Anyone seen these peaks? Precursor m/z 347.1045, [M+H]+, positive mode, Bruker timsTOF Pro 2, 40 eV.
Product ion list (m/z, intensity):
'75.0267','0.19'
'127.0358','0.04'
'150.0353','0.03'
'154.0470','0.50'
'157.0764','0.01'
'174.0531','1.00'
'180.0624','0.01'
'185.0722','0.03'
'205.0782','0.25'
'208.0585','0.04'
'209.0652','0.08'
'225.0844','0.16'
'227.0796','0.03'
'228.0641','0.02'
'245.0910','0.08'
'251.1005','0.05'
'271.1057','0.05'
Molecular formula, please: C15H17F3N2O2S
Resolved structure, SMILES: CSC(C)C(=O)NC1CCN(c2ccccc2C(F)(F)F)C1=O
